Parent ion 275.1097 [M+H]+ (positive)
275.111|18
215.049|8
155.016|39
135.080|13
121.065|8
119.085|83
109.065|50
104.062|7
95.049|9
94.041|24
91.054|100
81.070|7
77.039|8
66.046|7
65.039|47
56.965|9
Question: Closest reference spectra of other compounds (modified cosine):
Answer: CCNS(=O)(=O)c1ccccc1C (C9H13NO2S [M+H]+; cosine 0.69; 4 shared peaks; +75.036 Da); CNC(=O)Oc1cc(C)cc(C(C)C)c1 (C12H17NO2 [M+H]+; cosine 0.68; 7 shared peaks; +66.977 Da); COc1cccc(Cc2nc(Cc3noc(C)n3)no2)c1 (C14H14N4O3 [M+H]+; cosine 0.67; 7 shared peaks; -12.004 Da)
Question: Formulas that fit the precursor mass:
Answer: C8H14N6O5 (-0.5 ppm), C16H18O2S (-1.2 ppm), C10H17F3O5 (-1.4 ppm), C9H21ClFN2O2P (+4.0 ppm), C9H15FN6OS (+4.4 ppm); 15 CHNOPSFCl formulas within 5 ppm
Question: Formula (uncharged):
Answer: C16H18O2S
Question: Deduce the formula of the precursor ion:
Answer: C16H19O2S+
Question: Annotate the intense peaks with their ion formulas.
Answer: 155.016 C7H7O2S+; 119.085 C9H11+; 91.054 C7H7+
Question: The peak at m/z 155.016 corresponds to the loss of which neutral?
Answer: C9H12
Question: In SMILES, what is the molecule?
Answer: Cc1ccc(S(=O)(=O)c2c(C)cc(C)cc2C)cc1
Question: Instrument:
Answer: Orbitrap ID-X, MSn scans merged into one pseudo-MS2
Question: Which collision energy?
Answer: merged NCE 20/30/40/60
